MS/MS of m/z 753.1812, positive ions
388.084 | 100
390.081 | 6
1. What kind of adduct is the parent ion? [2M+Na]+
2. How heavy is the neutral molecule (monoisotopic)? 365.0946
3. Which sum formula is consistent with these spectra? C18H15N5O2S
4. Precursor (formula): C36H30N10NaO4S2+
5. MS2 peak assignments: 388.084 C18H15N5NaO2S+
6. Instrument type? Bruker timsTOF Pro 2
7. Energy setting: 20/40/60 eV combined
8. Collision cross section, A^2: 273.9
